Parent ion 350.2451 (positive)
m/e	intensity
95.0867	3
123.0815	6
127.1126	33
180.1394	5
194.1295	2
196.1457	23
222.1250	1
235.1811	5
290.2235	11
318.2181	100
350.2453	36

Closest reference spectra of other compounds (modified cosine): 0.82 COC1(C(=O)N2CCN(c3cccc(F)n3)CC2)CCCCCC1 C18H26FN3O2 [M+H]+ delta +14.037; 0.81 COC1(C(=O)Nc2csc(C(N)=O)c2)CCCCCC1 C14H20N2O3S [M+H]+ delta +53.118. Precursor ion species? [M+H]+. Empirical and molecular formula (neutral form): C19H31N3O3. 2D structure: COC1(C(=O)N2CCCN(Cc3cc(C)on3)CC2)CCCCCC1. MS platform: Bruker timsTOF Pro 2. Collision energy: 20 eV. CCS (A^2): 185.2.
